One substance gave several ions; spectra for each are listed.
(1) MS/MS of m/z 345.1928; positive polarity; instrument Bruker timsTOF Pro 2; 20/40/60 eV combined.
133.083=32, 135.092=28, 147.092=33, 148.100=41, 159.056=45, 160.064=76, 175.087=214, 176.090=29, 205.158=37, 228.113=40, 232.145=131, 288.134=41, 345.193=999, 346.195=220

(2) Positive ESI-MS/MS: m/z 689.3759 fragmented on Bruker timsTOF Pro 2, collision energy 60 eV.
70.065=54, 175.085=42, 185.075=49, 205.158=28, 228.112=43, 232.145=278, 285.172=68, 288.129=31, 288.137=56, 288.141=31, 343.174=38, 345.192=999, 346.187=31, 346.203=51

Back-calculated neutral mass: 344.1855 from 345.1928 as [M+H]+; 344.1843 from 689.3759 as [2M+H]+.
Formula: C18H24N4O3
Fragments: from the [M+H]+ precursor, 288.134 C15H18N3O3+, 232.145 C13H18N3O+, 175.087 C10H11N2O+, 160.064 C9H8N2O+, 159.056 C9H7N2O+
Smiles: COCc1cc(C(=O)Nc2cc(C)cc(N3CCN(C)CC3)c2)no1
